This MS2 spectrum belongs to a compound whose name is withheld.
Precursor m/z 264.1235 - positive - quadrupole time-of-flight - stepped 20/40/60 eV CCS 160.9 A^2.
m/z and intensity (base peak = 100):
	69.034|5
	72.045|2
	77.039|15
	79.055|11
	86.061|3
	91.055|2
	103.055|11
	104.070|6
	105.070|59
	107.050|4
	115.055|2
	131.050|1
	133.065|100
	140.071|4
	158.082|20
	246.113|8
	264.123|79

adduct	[M+H]+
formula	C14H17NO4
smiles	O=C(NC1COCC1O)C1CCc2ccccc2O1
